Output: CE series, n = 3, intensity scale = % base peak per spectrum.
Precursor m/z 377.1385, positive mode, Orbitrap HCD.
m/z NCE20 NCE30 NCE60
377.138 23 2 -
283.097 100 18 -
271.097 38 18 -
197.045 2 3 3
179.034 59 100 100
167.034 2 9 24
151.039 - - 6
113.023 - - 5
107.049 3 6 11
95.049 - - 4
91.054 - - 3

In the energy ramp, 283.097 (C17H15O4+) starts as the base peak and 179.034 (C9H7O4+) ends as it.
1. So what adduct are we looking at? [M+H]+
2. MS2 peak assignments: 283.097 C17H15O4+; 271.097 C16H15O4+; 179.034 C9H7O4+; 167.034 C8H7O4+; 107.049 C7H7O+
3. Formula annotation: C23H20O5
4. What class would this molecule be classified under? Phenylpropanoids and polyketides > Diarylheptanoids > Linear diarylheptanoids
5. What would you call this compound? 2',4'-dihydroxy-3'-(2-hydroxy benzyl)-6'-methoxy chalcone
6. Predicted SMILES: COc1cc(O)c(Cc2ccccc2O)c(O)c1C(=O)C=Cc1ccccc1
